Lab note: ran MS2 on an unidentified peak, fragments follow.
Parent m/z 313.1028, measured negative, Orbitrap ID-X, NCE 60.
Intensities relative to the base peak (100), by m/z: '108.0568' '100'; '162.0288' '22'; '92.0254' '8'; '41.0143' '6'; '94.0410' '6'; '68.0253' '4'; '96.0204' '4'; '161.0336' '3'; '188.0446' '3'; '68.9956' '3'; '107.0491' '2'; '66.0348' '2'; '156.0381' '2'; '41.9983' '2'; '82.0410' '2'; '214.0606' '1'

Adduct [M-H]- -> M = 313.1028 + 1.0073 = 314.1101 Da
Formula: C12H13F3N6O, -0.7 ppm, RDBE 8 (one of 24 candidates at 5 ppm).
Main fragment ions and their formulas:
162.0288 C5H3F3N3-, loss of C7H9N3O
108.0568 C5H6N3-, loss of C7H6F3N3O
94.0410 C4H4N3-, loss of C8H8F3N3O
92.0254 C4H2N3-, loss of C8H10F3N3O
68.0253 C2H2N3-, loss of C10H10F3N3O
Match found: C12H13F3N6O / C1CC(CNc2nccc(C(F)(F)F)n2)OC1c1ncn[nH]1
Can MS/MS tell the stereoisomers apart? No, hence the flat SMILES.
